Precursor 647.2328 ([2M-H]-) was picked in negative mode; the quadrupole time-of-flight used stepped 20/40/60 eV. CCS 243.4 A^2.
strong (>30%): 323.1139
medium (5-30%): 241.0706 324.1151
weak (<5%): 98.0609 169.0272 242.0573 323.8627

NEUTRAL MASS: 324.1198
FORMULA: C15H15F3N4O
FRAGMENTS: 241.0706 C10H8F3N4-
GROUPS: amide; benzene ring; trifluoromethyl
SMILES: n1nc[nH]c1C(NC(=O)CC1CC1)c1cccc(C(F)(F)F)c1
